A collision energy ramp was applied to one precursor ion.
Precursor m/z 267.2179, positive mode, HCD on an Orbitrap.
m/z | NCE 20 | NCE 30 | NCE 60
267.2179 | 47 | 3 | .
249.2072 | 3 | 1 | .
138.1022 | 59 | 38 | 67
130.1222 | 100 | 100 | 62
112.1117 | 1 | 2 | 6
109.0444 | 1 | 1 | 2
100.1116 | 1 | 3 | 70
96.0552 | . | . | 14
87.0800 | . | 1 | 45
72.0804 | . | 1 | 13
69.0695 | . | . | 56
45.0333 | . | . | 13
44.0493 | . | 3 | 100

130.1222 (C7H16NO+) dominates at low energy and 44.0493 (C2H6N+) at high energy.
1. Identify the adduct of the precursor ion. [M+H]+
2. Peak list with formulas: 138.1022 C7H12N3+; 130.1222 C7H16NO+; 100.1116 C6H14N+; 96.0552 C4H6N3+; 87.0800 C5H11O+; 72.0804 C4H10N+; 69.0695 C5H9+; 45.0333 C2H5O+
3. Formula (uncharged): C14H26N4O
4. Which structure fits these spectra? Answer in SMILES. CC(N(C)Cc1nnc2n1CCCCC2)C(C)(C)O
